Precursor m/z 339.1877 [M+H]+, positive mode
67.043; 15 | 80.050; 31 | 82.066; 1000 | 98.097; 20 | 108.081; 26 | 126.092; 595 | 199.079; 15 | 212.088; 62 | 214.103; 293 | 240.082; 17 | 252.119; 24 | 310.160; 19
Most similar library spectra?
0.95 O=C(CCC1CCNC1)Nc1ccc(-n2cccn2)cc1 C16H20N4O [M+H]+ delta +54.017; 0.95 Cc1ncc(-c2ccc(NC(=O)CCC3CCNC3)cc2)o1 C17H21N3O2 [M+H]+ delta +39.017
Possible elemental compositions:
C8H22F4N8O2 (+0.7 ppm), C13H25ClF2N6 (+2.1 ppm), C15H31ClN2O2S (+2.8 ppm), C21H23FN2O (+2.9 ppm); 34 CHNOPSFCl formulas within 10 ppm
Elemental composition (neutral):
C21H23FN2O
What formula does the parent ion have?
C21H24FN2O+
Calc. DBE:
11
Structure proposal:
O=C(CCC1CCNC1)N1CCc2cc(-c3cccc(F)c3)ccc21
Instrument:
Bruker timsTOF Pro 2
CE:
40 eV
CCS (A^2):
191.5
